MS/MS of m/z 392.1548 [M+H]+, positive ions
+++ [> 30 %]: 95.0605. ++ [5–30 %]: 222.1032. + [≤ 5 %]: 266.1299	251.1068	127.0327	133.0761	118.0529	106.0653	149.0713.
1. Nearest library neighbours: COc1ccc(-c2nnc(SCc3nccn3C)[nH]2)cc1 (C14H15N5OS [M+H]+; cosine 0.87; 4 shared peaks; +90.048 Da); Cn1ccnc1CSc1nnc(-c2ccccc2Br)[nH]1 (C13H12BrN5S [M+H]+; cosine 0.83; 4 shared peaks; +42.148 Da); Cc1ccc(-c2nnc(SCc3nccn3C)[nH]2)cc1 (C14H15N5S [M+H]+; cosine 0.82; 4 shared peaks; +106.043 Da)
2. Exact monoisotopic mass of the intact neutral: 391.1467
3. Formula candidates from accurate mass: C12H22ClN9O4 (-2.1 ppm), C21H21N5OS (+2.2 ppm), C14H24F3NO8 (+5.4 ppm), C13H20ClF2N9O (+7.1 ppm), C12H22ClF4N7O (-9.0 ppm); 109 CHNOPSFCl formulas within 10 ppm
4. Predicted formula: C21H21N5OS
5. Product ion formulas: 266.1299 C16H16N3O+; 222.1032 C14H12N3+; 95.0605 C5H7N2+
6. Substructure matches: methoxy, thioether, benzene ring, imidazole
7. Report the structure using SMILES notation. COc1ccc(-c2nnc(SCc3nccn3C)n2-c2ccc(C)cc2)cc1
8. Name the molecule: 3-(4-methoxyphenyl)-5-{[(1-methyl-1H-imidazol-2-yl)methyl]sulfanyl}-4-(4-methylphenyl)-4H-1,2,4-triazole
9. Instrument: Bruker timsTOF Pro 2
10. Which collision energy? 60 eV
11. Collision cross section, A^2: 199.3
